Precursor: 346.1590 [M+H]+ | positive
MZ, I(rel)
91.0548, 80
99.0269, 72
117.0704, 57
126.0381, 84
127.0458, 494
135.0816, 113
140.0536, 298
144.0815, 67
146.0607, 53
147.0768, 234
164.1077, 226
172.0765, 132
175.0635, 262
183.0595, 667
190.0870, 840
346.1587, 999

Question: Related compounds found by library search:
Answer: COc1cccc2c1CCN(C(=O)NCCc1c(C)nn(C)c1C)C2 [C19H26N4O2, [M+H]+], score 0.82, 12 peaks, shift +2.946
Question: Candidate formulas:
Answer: C26H19N (-0.1 ppm), C18H23N3O2S (+1.8 ppm), C11H26ClFN5O2P (+6.0 ppm), C12H23ClF3N5O (-7.5 ppm); 57 CHNOPSFCl formulas within 10 ppm
Question: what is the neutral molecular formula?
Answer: C18H23N3O2S
Question: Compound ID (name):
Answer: N-[2-(2,4-dimethyl-1,3-thiazol-5-yl)ethyl]-5-methoxy-1,2,3,4-tetrahydroisoquinoline-2-carboxamide
Question: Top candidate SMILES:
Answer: COc1cccc2c1CCN(C(=O)NCCc1sc(C)nc1C)C2
Question: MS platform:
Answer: Bruker timsTOF Pro 2
Question: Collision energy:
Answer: 20/40/60 eV combined
Question: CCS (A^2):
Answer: 170.7
